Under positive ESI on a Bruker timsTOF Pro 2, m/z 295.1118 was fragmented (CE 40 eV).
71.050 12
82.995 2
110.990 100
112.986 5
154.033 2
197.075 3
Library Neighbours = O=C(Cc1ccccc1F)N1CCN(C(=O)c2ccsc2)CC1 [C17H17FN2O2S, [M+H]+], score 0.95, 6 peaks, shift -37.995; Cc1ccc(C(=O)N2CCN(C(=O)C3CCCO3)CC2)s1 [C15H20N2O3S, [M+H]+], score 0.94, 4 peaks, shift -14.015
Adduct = [M+H]+
Formula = C14H18N2O3S
Precursor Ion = C14H19N2O3S+
Fragments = 110.990 C5H3OS+, 71.050 C4H7O+
Smiles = O=C(c1cccs1)N1CCN(C(=O)C2CCCO2)CC1
Name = 1-(oxolane-2-carbonyl)-4-(thiophene-2-carbonyl)piperazine
